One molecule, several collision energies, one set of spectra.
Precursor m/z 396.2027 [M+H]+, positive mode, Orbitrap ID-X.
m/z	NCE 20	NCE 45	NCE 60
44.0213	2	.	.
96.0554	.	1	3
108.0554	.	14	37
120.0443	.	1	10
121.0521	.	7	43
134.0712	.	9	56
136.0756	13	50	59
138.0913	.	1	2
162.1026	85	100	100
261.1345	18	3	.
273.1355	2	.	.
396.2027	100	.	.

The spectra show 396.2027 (C21H26N5O3+) as the strongest signal at low energy, with 162.1026 (C9H12N3+) taking its place at high energy.
fragments	261.1345 C13H17N4O2+, 162.1026 C9H12N3+, 136.0756 C8H10NO+, 134.0712 C7H8N3+, 121.0521 C7H7NO+, 120.0443 C7H6NO+, 108.0554 C5H6N3+
formula	C21H25N5O3
smiles	COc1ccccc1N1CC(C(=O)NC2CCCN(c3ncccn3)C2)CC1=O
